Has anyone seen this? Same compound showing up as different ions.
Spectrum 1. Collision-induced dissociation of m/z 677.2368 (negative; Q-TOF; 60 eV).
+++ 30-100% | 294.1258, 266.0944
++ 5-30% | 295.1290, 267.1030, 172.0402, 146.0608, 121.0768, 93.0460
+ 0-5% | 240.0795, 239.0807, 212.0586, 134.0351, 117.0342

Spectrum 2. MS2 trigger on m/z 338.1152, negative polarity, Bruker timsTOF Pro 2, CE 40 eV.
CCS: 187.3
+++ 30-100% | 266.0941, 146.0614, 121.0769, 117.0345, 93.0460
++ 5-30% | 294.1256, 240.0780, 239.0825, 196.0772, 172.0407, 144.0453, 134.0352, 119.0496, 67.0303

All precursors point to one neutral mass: 339.1220 from 677.2368 as [2M-H]-, 339.1225 from 338.1152 as [M-H]-.
1. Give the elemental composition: C18H17N3O4
2. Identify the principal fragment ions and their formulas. from the [M-H]- precursor, 266.0941 C15H12N3O2-; 146.0614 C9H8NO-; 121.0769 C7H9N2-; 117.0345 C8H5O-; 93.0460 C5H5N2-
3. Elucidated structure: O=C(NCc1c(C(=O)O)oc2ccccc12)c1cnn(C2CCC2)c1
